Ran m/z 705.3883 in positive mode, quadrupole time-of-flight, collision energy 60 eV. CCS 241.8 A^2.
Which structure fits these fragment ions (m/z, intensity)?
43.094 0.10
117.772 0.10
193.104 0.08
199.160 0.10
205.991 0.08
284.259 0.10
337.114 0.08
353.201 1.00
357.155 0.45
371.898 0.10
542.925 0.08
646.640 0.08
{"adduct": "[2M+H]+", "formula": "C20H24N4O2", "rdbe": "11", "smiles": "CC(=O)N1CCC(CCC(=O)Nc2cnc(-c3ccccc3)nc2)CC1"}
